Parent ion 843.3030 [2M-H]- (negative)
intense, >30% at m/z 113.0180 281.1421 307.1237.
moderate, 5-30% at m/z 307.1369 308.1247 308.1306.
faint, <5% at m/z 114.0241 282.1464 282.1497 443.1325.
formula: C18H26N6O2S2
fragments: 307.1237 C14H19N4O2S-, 113.0180 C4H5N2S-
rdbe: 9
smiles: Cc1cnc(NC(=O)NCC2CCCC(CNC(=O)Nc3ncc(C)s3)C2)s1
instrument: Bruker timsTOF Pro 2
collision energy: 60 eV
ccs: 278.1
